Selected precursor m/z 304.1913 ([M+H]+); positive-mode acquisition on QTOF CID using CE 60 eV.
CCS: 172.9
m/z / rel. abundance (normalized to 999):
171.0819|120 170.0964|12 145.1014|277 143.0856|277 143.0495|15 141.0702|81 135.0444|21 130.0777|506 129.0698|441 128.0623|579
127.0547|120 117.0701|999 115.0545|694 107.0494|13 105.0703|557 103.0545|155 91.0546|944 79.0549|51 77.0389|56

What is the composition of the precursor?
C18H26NO3+
Label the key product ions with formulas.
117.0701 C9H9+, 115.0545 C9H7+, 91.0546 C7H7+
Assignment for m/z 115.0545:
C9H7+
Substructure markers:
91.0546 = benzyl/tropylium
What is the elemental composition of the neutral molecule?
C18H25NO3
Annotated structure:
CC1(C)CC(NCC2CCCc3ccc(C(=O)O)cc32)CO1
Name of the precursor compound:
8-{[(5,5-dimethyloxolan-3-yl)amino]methyl}-5,6,7,8-tetrahydronaphthalene-2-carboxylic acid
